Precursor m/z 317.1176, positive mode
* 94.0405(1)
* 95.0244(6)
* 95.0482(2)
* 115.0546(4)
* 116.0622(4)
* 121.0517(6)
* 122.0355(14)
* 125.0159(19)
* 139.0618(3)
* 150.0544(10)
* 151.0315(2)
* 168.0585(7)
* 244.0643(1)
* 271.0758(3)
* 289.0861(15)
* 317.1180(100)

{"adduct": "[M+H]+", "neutral_mass": "316.1091", "candidate_formulas": "C8H15F3N6O4 (-1.2 ppm), C21H16O3 (+1.2 ppm), C14H22ClN2O2P (-1.3 ppm), C16H17ClN4O (+3.9 ppm); 60 CHNOPSFCl formulas within 10 ppm", "formula": "C16H17ClN4O", "precursor_ion": "C16H18ClN4O+", "fragments": "289.0861 C14H14ClN4O+; 125.0159 C7H6Cl+; 122.0355 C5H4N3O+", "neutral_losses": "C2H4 (ethylene) to 289.0861", "diagnostic_ions": "125.0159 = chlorobenzyl", "smiles": "Nc1ncncc1C(=O)NCC1(c2ccc(Cl)cc2)CCC1", "instrument": "Bruker timsTOF Pro 2", "collision_energy": "20/40/60 eV combined"}
